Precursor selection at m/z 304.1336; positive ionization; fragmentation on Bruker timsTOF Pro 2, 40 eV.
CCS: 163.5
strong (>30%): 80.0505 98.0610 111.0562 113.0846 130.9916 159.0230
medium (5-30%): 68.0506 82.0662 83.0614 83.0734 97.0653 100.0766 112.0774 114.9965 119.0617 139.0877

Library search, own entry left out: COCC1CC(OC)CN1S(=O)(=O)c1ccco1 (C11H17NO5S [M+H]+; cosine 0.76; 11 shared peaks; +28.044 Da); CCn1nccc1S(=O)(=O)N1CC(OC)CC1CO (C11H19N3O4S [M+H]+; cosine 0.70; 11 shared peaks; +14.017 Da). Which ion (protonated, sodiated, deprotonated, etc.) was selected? [M+H]+. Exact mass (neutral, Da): 303.1253. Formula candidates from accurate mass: C13H17N7S (-1.0 ppm), C12H21N3O4S (+3.5 ppm), C15H17F4NO (+5.6 ppm), C13H22NO5P (+9.1 ppm); 37 CHNOPSFCl formulas within 10 ppm. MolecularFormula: C12H21N3O4S. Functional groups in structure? methoxy; sulfonamide; pyrrolidine; pyrazole. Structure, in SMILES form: c1cnn(CC)c1S(=O)(=O)N1CC(OC)CC1COC. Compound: 1-ethyl-5-{[(2S,4S)-4-methoxy-2-(methoxymethyl)pyrrolidin-1-yl]sulfonyl}-1H-pyrazole.
